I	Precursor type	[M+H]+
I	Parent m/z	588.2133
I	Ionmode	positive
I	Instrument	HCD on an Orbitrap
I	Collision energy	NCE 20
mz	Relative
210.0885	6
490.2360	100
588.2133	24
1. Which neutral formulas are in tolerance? C26H31FN7O6P (+0.5 ppm), C17H37ClF2N7O9P (+2.3 ppm), C19H38ClN9O6S2 (-2.5 ppm); 297 CHNOPSFCl formulas within 5 ppm
2. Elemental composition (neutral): C26H31FN7O6P
3. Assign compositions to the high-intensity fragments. 490.2360 C26H29FN7O2+
4. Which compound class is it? Benzodiazines
5. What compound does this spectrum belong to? Barasertib
6. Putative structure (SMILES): CCN(CCCOc1ccc2c(Nc3cc(CC(=O)Nc4cccc(F)c4)[nH]n3)ncnc2c1)CCOP(=O)(O)O
